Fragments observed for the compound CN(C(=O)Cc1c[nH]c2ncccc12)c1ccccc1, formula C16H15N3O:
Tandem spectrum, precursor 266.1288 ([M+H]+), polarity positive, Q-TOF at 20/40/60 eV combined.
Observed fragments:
mz,intensity
77.0389,3
78.0349,2
104.0502,12
106.0659,2
131.0613,100
159.0560,7
266.1291,70
